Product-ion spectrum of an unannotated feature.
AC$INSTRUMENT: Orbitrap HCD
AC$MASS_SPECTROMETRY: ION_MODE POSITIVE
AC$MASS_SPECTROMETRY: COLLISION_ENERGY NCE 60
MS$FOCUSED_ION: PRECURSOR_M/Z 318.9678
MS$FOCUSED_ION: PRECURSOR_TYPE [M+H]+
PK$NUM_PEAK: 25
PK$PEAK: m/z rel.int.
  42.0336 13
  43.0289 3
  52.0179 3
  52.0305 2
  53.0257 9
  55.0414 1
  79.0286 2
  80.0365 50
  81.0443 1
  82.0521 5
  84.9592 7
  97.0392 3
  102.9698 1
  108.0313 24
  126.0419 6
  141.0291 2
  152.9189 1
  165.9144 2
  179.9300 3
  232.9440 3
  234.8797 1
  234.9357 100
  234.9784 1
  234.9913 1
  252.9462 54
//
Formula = C8H7IN4O2
Smiles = Cn1cc(I)c(C(=O)Nc2ccon2)n1
